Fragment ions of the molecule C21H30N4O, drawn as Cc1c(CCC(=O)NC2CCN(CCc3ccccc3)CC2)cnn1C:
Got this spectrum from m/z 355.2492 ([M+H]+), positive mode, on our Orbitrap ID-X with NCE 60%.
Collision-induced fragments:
56.0493:2 79.0539:5 84.0805:3 103.0540:3 105.0696:100 109.0758:43 134.0963:2 146.0963:2 151.0865:3 188.1435:17
